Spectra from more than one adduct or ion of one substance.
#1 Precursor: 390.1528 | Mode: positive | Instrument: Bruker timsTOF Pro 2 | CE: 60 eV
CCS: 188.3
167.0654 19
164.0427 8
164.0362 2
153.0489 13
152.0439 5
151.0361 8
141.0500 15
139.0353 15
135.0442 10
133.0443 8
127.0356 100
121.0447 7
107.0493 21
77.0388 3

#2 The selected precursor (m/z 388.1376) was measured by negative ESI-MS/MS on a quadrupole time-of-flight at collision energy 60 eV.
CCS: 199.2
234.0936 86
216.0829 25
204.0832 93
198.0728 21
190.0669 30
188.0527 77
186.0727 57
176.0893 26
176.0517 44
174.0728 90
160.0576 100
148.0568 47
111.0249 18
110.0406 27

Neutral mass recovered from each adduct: 389.1455 from 390.1528 as [M+H]+; 389.1449 from 388.1376 as [M-H]-.
Proposed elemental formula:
C21H21F2NO4
Annotated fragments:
from the [M+H]+ precursor, 167.0654 C10H9F2+, 141.0500 C8H7F2+, 139.0353 C8H5F2+, 127.0356 C7H5F2+, 107.0493 C7H7O+
Inferred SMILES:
CN(Cc1ccc(C(=O)O)cc1)C(=O)C1(c2ccc(F)cc2F)CCOCC1
